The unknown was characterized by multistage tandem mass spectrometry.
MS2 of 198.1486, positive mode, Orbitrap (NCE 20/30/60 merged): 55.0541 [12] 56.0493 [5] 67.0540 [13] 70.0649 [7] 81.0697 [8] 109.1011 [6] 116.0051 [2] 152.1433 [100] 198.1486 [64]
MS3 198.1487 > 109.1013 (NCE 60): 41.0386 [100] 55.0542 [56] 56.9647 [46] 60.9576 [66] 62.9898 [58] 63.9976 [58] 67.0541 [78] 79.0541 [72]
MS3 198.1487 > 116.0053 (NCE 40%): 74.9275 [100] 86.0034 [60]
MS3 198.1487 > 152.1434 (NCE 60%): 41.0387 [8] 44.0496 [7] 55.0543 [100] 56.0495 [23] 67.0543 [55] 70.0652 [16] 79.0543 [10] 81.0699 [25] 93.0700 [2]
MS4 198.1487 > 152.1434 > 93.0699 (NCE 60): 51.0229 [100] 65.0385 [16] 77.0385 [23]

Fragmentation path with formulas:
C11H20NO2+ -(C3H7NO2)-> C8H13+
C11H20NO2+ -(CH2O2)-> C10H18N+ -(C3H9N)-> C7H9+
- Adduct: [M+H]+
- Top-ranked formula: C11H19NO2
- Structure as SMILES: O=C(O)C1CC(C2CCCCC2)CN1
- Name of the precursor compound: trans-4-Cyclohexyl-L-proline
